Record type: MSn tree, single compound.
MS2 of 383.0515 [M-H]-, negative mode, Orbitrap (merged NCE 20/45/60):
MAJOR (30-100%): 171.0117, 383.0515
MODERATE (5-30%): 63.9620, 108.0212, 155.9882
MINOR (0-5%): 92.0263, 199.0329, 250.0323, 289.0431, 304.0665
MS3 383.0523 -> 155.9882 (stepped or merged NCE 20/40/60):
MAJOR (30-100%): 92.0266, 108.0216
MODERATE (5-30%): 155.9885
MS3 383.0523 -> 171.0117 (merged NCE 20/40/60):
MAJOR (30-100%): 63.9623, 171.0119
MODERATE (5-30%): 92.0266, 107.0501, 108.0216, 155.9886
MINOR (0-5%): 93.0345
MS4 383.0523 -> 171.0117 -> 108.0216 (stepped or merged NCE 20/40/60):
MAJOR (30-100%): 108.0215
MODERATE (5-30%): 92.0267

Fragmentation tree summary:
C19H15N2O3S2- -(C13H11N2S)-> C6H4O3S-
C19H15N2O3S2- -(C12H8N2S)-> C7H7O3S-
FORMULA	C19H16N2O3S2
SMILES	COc1ccc(S(=O)(=O)Nc2cc(-c3csc(C#N)c3)ccc2C)cc1
